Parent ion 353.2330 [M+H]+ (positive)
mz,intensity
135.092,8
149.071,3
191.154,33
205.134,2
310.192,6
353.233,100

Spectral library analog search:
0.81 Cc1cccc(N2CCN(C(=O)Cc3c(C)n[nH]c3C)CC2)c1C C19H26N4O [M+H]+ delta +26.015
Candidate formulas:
C21H28N4O (-1.7 ppm), C20H32O5 (+2.1 ppm), C18H37FOS2 (-3.6 ppm); 13 CHNOPSFCl formulas within 5 ppm
Give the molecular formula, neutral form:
C21H28N4O
Which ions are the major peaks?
310.192 C19H24N3O+, 191.154 C12H19N2+, 135.092 C8H11N2+
What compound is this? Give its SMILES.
N1(C(=O)Cc2cnn3c2CCCC3)CCN(CCc2ccccc2)CC1
Which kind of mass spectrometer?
Orbitrap ID-X
Collision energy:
20% (normalized)
